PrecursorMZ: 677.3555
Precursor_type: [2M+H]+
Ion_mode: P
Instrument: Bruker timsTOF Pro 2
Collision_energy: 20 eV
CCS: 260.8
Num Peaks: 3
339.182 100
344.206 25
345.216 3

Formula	C19H22N4O2
Fragments	339.182 C19H23N4O2+
